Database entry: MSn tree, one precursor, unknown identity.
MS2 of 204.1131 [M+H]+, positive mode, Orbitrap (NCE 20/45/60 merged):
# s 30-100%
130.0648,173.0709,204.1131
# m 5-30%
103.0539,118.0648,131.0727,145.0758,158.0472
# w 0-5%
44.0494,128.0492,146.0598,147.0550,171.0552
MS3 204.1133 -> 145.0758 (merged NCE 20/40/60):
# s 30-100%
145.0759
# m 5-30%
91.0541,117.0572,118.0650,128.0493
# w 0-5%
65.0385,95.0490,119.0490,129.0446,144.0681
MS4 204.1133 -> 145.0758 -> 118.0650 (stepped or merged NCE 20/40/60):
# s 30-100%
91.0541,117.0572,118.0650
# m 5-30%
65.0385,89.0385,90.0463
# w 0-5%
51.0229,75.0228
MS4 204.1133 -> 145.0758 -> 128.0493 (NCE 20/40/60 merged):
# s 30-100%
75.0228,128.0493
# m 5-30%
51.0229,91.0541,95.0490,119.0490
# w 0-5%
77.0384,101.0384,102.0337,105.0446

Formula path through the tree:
C11H14N3O+ -(C2H5NO)-> C9H9N2+ -(CHN)-> C8H8N+
C11H14N3O+ -(C2H5NO)-> C9H9N2+ -(H3N)-> C9H6N+
1. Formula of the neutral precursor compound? C11H13N3O
2. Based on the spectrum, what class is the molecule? Organoheterocyclic compounds > Benzimidazoles
3. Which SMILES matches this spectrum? C1C(NC)Cc2cccc3[nH]c(=O)n1c23
4. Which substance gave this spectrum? Sumanirole
